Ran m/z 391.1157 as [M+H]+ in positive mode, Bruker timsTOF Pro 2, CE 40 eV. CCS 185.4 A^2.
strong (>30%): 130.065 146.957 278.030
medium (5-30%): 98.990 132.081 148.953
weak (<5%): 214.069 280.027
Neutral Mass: 390.1072
Precursor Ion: C19H23N2O3S2+
Formula: C19H22N2O3S2
Rdbe: 10
Groups: amide; sulfonamide; benzene ring; thiophene
Smiles: O=C(NCC1CCC1)C1Cc2ccccc2CN1S(=O)(=O)c1cccs1
